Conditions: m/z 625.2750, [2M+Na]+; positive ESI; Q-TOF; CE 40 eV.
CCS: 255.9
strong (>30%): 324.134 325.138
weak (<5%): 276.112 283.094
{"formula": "C16H19N3O3", "smiles": "C=CCc1ccc(OCC(=O)Nc2ccn(C)n2)c(OC)c1"}
